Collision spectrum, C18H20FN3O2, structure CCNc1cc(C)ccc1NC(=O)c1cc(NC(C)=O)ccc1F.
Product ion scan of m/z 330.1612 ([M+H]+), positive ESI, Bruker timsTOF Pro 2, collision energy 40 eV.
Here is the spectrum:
s (> 30 %): 180.0460 [C9H7FNO2+] | m (5–30 %): 110.0404 [C6H5FN+]	133.0764 [C8H9N2+]	152.0508 [C8H7FNO+]	284.1196 [C16H15FN3O+]	111.0244	138.0352 [C7H5FNO+] | w (≤ 5 %): 83.0296	242.1086 [C14H13FN3+]	139.0195	241.1013	124.0561 [C7H7FN+]	150.1155 [C9H14N2+]	135.0922 [C8H11N2+]	312.1513 [C18H19FN3O+]
Ion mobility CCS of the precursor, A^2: 181.8
